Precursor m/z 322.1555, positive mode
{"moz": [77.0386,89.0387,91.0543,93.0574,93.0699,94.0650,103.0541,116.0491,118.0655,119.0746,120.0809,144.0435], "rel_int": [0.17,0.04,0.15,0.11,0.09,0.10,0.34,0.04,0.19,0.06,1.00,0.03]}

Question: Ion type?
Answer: [M+H]+
Question: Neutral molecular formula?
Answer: C19H19N3O2
Question: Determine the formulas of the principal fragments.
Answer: 120.0809 C8H10N+, 118.0655 C8H8N+, 103.0541 C8H7+, 91.0543 C7H7+, 77.0386 C6H5+
Question: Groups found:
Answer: amide, benzene ring, indole
Question: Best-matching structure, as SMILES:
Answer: c1ccc(C(C)NC(=O)c2cc3ccccc3[nH]2)cc1NC(C)=O
Question: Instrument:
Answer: Bruker timsTOF Pro 2
Question: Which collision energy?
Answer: 60 eV
Question: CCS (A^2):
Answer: 177.3
